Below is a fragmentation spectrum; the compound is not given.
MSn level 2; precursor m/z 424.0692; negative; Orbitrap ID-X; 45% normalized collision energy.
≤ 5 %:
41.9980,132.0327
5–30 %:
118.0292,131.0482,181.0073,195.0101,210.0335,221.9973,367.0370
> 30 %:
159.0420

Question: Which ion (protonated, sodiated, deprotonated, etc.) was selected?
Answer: [M-H]-
Question: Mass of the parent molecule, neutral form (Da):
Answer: 425.0769
Question: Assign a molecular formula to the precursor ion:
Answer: C17H13F3N5O3S-
Question: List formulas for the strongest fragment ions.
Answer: 159.0420 C8H6F3-, 41.9980 CNO-
Question: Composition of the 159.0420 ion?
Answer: C8H6F3-
Question: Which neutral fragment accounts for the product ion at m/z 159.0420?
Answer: C9H7N5O3S
Question: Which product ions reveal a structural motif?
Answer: 41.9980 = cyanate
Question: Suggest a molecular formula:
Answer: C17H14F3N5O3S
Question: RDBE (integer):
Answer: 12
Question: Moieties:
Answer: amide; sulfonamide; benzene ring; trifluoromethyl
Question: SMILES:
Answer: Cn1nnnc1-c1cccc(S(=O)(=O)NC(=O)Cc2ccc(C(F)(F)F)cc2)c1
